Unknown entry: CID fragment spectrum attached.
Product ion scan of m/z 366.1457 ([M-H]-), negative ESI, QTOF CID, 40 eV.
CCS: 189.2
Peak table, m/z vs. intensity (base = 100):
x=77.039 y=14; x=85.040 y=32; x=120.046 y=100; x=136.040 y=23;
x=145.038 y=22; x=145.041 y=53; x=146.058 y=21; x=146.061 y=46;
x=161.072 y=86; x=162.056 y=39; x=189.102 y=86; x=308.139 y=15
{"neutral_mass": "367.1532", "formula": "C20H21N3O4", "groups": "amide; benzene ring; piperazine", "smiles": "NC(=O)COc1ccccc1C(=O)N1CCN(C(=O)c2ccccc2)CC1"}
